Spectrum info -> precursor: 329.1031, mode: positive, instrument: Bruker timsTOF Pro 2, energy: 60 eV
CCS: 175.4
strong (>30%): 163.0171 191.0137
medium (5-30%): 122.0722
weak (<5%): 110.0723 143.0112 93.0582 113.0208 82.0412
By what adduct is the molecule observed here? [M+H]+
Which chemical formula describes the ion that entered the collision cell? C14H13F4N4O+
Neutral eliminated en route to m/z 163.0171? C7H10N4O
What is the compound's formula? C14H12F4N4O
Calculate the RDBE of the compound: 9
Groups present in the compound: amide, benzene ring, trifluoromethyl, aryl fluoride
Deduced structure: N(Cc1nnc2n1CCC2)C(=O)c1ccc(F)c(C(F)(F)F)c1
